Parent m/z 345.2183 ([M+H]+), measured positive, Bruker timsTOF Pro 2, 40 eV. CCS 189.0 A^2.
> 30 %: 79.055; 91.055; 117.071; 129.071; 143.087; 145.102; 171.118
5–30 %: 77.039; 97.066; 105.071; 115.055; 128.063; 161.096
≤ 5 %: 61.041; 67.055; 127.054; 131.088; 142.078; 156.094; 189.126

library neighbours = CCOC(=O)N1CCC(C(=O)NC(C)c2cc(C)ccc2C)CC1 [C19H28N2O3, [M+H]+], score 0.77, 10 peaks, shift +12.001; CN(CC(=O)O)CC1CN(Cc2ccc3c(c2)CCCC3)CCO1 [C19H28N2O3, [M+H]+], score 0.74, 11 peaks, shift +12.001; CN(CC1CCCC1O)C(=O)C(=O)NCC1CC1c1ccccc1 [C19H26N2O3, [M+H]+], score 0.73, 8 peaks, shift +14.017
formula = C20H28N2O3
fragments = 145.102 C11H13+; 143.087 C11H11+; 129.071 C10H9+; 91.055 C7H7+; 79.055 C6H7+
diagnostic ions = 91.055 = benzyl/tropylium, 77.039 = phenyl
rdbe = 8
groups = alcohol; urea; benzene ring
smiles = O=C(NC1C=CC(CO)C1)NC(CC1CCOCC1)c1ccccc1
